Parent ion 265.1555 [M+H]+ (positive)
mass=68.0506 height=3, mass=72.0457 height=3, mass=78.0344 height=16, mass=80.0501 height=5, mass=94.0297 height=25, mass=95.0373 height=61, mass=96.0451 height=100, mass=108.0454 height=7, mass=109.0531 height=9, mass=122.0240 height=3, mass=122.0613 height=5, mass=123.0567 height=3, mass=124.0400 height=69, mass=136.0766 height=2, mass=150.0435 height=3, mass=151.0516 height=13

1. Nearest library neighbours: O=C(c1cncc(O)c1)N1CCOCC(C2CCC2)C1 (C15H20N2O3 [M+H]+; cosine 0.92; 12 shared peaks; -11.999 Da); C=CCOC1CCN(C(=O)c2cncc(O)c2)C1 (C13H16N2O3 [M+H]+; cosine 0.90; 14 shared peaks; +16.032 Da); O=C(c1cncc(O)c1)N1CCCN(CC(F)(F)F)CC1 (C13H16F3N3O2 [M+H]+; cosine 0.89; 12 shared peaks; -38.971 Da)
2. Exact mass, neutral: 264.1474
3. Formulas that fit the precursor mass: C7H20N8OS (+0.5 ppm), C11H21FN2O4 (-1.2 ppm), C14H20N2O3 (+3.1 ppm), C8H21N6O2P (+7.1 ppm); 13 CHNOPSFCl formulas within 10 ppm
4. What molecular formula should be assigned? C14H20N2O3
5. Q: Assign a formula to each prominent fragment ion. 151.0516 C7H7N2O2+; 124.0400 C6H6NO2+; 109.0531 C6H7NO+; 108.0454 C6H6NO+; 96.0451 C5H6NO+; 95.0373 C5H5NO+; 94.0297 C5H4NO+; 78.0344 C5H4N+
6. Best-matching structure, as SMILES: CC(C)C1CN(C(=O)c2cncc(O)c2)CCCO1
7. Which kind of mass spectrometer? Bruker timsTOF Pro 2
8. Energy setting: 60 eV
9. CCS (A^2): 166.5
